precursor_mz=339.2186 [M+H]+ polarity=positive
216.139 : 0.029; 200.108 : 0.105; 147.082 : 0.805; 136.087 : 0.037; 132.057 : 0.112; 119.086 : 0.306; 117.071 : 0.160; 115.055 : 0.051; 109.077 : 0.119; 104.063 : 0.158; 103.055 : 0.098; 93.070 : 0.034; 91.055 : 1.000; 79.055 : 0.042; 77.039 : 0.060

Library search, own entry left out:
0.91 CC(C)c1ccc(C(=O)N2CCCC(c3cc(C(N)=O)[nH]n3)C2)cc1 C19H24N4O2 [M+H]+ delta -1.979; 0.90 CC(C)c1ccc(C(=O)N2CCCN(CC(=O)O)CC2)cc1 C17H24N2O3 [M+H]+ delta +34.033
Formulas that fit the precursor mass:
C20H26N4O (+2.0 ppm), C10H27FN10S (-3.4 ppm), C14H28F2N4O3 (-4.8 ppm), C13H23FN10 (+6.5 ppm), C17H36ClO2P (-8.3 ppm); 25 CHNOPSFCl formulas within 10 ppm
Formula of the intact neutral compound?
C20H26N4O
What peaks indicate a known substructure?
91.055 = benzyl/tropylium; 77.039 = phenyl
Predicted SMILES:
Cc1cnc(C)c(N2CCN(C(=O)c3ccc(C(C)C)cc3)CC2)n1
Name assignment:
2,5-dimethyl-3-{4-[4-(propan-2-yl)benzoyl]piperazin-1-yl}pyrazine
Instrument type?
Bruker timsTOF Pro 2
Collision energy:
60 eV
Collision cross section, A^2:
182.7
